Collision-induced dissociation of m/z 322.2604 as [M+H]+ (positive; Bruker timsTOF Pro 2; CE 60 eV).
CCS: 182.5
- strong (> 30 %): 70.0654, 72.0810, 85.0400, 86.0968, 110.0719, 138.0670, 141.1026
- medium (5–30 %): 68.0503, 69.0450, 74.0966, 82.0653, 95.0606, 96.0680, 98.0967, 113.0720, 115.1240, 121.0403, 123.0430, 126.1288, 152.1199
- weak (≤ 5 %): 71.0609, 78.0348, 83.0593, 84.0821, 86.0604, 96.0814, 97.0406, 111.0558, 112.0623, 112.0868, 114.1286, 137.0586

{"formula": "C17H31N5O", "smiles": "CCN(CC)C1CCN(C(=O)Nc2c(C)nn(C(C)C)c2C)C1"}
